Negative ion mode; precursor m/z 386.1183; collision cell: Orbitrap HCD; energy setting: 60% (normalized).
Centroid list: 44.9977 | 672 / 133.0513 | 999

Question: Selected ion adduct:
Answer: [M-H]-
Question: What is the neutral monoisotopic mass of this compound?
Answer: 387.1262
Question: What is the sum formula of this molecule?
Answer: C19H19ClFN5O
Question: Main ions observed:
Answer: 133.0513 C6H5N4-
Question: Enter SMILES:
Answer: O=C(NCc1ccc(F)c(Cl)c1)C1CCN(c2nnc3ccccn23)CC1
Question: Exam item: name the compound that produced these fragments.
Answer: N-[(3-CHLORO-4-FLUOROPHENYL)METHYL]-1-{[1,2,4]TRIAZOLO[4,3-A]PYRIDIN-3-YL}PIPERIDINE-4-CARBOXAMIDE
